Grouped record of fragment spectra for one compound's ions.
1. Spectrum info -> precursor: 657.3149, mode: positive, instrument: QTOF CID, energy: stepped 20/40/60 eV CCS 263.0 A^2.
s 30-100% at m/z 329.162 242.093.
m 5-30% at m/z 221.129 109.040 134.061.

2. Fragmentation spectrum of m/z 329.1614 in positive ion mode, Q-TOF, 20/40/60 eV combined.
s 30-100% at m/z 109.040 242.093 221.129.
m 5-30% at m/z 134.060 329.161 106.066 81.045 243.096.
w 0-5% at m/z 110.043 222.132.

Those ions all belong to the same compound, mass 328.1538 from 657.3149 as [2M+H]+, 328.1541 from 329.1614 as [M+H]+.
Formula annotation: C17H20N4O3
Fragmentation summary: from the [2M+H]+ precursor, 329.162 C17H21N4O3+, 242.093 C13H12N3O2+, 221.129 C12H17N2O2+, 134.061 C8H8NO+, 109.040 C5H5N2O+
Please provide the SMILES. Cc1nc(C(=O)Nc2ccc(C)c(C(=O)N3CCOCC3)c2)c[nH]1
